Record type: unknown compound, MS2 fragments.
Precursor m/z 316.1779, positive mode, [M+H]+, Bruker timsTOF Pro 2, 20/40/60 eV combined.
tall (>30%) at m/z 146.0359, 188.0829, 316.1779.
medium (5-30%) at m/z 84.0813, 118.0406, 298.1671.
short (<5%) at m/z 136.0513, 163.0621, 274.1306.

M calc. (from [M+H]+): 316.1779 - 1.0073 = 315.1706 Da
Within 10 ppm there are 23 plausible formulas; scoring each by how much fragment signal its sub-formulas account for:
C16H21N5O2 +3.5 ppm, 100%
C11H22ClN9 +6.2 ppm, 85%
C11H19F2N9 -8.0 ppm, 68%
C13H22F5N3 -8.8 ppm, 83%
Assigning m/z 298.1671 as C16H20N5O+ works for C16H21N5O2; the same peak has no subformula in C11H22ClN9.
The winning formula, C16H21N5O2, shows a +3.5 ppm deviation and RDBE 9.
Product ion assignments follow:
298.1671 C16H20N5O+, loss of water (H2O)
188.0829 C10H10N3O+, loss of C6H12N2O
146.0359 C7H4N3O+, loss of C9H18N2O
118.0406 C6H4N3+, loss of C10H18N2O2
84.0813 C5H10N+, loss of C11H12N4O2
Matched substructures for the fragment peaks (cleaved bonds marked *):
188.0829 *C(=O)c1cnc2c(cnn2C(C)C)c1
146.0359 *C(=O)c1cnc2c(cnn2*)c1
118.0406 *c1cnc2c(cnn2*)c1
The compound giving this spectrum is N-(2-oxoazepan-3-yl)-1-(propan-2-yl)-1H-pyrazolo[3,4-b]pyridine-5-carboxamide, C16H21N5O2, SMILES CC(C)n1ncc2cc(C(=O)NC3CCCCNC3=O)cnc21.
